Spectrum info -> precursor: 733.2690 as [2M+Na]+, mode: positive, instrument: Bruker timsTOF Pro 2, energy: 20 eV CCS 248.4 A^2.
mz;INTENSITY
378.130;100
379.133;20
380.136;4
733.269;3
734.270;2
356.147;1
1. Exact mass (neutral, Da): 355.1395
2. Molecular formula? C18H20F3NO3
